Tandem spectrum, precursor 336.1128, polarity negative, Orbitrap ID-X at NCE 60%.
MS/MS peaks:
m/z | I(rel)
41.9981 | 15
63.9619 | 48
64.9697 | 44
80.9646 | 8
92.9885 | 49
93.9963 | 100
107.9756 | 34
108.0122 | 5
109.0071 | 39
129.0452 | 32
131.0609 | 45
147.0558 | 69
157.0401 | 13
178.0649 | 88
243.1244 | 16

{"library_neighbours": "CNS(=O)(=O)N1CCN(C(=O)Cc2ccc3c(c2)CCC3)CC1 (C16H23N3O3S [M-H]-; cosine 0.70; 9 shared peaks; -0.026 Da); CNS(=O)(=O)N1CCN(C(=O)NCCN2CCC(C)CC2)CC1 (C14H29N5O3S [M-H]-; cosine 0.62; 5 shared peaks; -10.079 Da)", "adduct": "[M-H]-", "formula": "C14H19N5O3S", "smiles": "CNS(=O)(=O)N1CCN(C(=O)Cc2c[nH]c3ncccc23)CC1"}
